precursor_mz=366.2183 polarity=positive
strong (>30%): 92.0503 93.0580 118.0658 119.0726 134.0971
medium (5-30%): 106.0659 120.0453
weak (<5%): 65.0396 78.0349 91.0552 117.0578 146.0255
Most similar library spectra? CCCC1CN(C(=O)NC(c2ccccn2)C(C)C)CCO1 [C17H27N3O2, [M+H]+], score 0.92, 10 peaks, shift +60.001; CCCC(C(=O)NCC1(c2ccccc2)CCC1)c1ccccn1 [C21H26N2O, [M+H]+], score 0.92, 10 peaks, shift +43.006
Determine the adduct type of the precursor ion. [M+H]+
How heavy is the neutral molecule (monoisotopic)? 365.2103
What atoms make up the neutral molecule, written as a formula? C22H27N3O2
What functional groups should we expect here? amide; benzene ring; pyridine
Assigned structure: N(C(=O)c1ccc(NC(=O)C(CCC)c2ccccn2)cc1)C1CCCC1
MS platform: Bruker timsTOF Pro 2
Energy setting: 60 eV
CCS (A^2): 209.1
